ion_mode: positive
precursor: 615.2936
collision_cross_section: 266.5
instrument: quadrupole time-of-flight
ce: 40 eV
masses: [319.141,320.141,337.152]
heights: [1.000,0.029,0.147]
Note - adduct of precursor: [2M+Na]+
Deduce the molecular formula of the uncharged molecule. C18H20N2O2
Give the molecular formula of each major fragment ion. 319.141 C18H20N2NaO2+
